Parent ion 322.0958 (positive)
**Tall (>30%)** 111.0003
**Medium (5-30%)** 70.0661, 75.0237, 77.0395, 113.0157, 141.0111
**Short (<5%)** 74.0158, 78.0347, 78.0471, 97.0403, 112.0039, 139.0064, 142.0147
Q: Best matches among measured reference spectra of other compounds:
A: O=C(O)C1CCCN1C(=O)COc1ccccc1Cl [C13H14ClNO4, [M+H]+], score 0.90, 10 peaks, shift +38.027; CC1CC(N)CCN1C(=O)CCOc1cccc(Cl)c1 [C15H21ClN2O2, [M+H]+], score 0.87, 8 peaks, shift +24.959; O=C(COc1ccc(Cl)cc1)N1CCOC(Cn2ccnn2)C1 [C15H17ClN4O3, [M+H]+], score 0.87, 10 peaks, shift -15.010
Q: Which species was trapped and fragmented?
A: [M+H]+
Q: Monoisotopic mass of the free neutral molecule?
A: 321.0880
Q: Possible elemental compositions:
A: C9H19F3N3O2PS (-0.8 ppm), C15H16ClN3O3 (+1.6 ppm), C13H20FNO3S2 (+5.2 ppm), C14H13F2N5S (+7.9 ppm), C9H21Cl2N3O5 (+8.4 ppm); 68 CHNOPSFCl formulas within 10 ppm
Q: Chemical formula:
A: C15H16ClN3O3
Q: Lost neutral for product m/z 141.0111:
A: C8H11N3O2
Q: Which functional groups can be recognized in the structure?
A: amide, benzene ring, pyrrolidine, aryl chloride
Q: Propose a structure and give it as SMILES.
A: O=C(CCOc1cccc(Cl)c1)N1CCCC1c1ncon1
Q: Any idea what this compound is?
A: 3-(3-chlorophenoxy)-1-[2-(1,2,4-oxadiazol-3-yl)pyrrolidin-1-yl]propan-1-one
Q: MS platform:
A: Bruker timsTOF Pro 2
Q: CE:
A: 60 eV
Q: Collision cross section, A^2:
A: 171.7
